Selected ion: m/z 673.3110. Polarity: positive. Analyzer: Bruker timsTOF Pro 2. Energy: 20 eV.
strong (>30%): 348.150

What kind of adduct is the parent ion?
[2M+Na]+
Top-ranked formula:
C16H21F2N3O2
